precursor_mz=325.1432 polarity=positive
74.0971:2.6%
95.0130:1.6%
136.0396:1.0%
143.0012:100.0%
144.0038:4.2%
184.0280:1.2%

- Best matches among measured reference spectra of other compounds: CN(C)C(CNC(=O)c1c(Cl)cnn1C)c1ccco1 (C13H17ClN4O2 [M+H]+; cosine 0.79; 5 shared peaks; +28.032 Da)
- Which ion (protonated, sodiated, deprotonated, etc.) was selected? [M+H]+
- Neutral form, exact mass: 324.1353
- Formulas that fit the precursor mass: C15H21ClN4O2 (+1.9 ppm), C14H25ClO6 (+6.0 ppm), C8H18ClFN10O (+6.7 ppm); 48 CHNOPSFCl formulas within 10 ppm
- Assigned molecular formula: C15H21ClN4O2
- Elucidated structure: CCN(CC)C(CNC(=O)c1c(Cl)cnn1C)c1ccco1
- MS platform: Bruker timsTOF Pro 2
- Which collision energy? 40 eV
- CCS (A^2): 173.2
